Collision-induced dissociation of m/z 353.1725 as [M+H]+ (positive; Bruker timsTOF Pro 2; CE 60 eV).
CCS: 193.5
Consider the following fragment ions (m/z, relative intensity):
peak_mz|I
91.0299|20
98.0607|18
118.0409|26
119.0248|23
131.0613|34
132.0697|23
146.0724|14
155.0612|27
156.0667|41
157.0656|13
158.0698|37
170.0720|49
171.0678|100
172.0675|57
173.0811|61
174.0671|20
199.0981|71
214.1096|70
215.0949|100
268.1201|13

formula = C18H20N6O2
smiles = CC(=O)N1CCC(c2nc(-c3ccc(-n4nc(C)cc4C)nc3)no2)C1
name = 1-(3-{3-[6-(3,5-dimethyl-1H-pyrazol-1-yl)pyridin-3-yl]-1,2,4-oxadiazol-5-yl}pyrrolidin-1-yl)ethan-1-one
